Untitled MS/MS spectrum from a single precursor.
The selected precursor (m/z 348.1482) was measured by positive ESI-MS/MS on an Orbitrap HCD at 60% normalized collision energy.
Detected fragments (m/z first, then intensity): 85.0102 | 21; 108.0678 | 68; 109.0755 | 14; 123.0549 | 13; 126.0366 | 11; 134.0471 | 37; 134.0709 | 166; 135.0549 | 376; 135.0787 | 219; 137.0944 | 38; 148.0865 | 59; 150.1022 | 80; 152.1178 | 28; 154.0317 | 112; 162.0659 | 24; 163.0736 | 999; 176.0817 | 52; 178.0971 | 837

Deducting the [M+H]+ adduct from the precursor gives 348.1482 - 1.0073 = 347.1409 Da.
Mass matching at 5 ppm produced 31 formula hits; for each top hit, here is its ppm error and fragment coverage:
C13H19F2N5O4 +1.2 ppm, 95%
C16H21N5O2S -1.9 ppm, 100%
C18H22ClN3O2 +2.5 ppm, 95%
Consensus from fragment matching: C16H21N5O2S (-1.9 ppm error, RDBE 9).
Interpreting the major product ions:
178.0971 C9H12N3O+, loss of C7H10N2OS
163.0736 C8H9N3O+, loss of C8H13N2OS
154.0317 C7H8NOS+, loss of C9H14N4O
150.1022 C8H12N3+, loss of C8H10N2O2S
135.0787 C7H9N3+, loss of C9H13N2O2S
135.0549 C7H7N2O+, loss of C9H15N3OS
134.0709 C7H8N3+, loss of C9H14N2O2S
The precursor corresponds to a C16H21N5O2S species with structure Cc1ccc(NC(=O)NCc2nc3c(s2)COCC3)c(N(C)C)n1.
